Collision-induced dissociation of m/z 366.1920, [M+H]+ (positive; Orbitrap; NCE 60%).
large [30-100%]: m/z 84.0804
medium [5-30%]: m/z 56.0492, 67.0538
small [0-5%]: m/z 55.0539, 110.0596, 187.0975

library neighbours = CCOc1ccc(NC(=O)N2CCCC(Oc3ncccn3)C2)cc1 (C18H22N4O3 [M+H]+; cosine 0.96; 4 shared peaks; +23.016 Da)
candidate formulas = C16H28FNO7 (-0.7 ppm), C12H24F5N5O2 (-0.8 ppm), C20H23N5O2 (-1.2 ppm); 20 CHNOPSFCl formulas within 5 ppm
formula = C20H23N5O2
fragments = 84.0804 C5H10N+, 67.0538 C5H7+, 56.0492 C3H6N+
smiles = N#Cc1nccnc1OC1CCCN(C(=O)NCCCc2ccccc2)C1
